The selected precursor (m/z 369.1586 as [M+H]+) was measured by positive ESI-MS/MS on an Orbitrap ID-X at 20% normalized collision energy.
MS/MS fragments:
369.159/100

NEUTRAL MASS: 368.1516
FORMULA: C19H21ClN6
RDBE: 12
GROUPS: tertiary amine, benzene ring, pyrrolidine, pyrazole, pyrimidine, aryl chloride
SMILES: CN1CC2CN(c3ncnc4c3cnn4Cc3cccc(Cl)c3)CC2C1
